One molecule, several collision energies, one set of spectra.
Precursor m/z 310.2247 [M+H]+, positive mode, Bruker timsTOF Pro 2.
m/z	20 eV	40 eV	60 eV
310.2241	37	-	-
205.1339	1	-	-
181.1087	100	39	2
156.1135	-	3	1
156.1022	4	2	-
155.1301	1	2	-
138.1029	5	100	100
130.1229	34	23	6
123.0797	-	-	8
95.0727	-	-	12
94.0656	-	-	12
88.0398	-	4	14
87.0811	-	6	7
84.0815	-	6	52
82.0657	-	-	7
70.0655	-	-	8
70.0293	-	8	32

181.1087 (C8H13N4O+) dominates at low energy and 138.1029 (C7H12N3+) at high energy.
formula	C15H27N5O2
smiles	CCC1(C)CN(C(=O)NCc2n[nH]c(C(C)(C)C)n2)CCO1
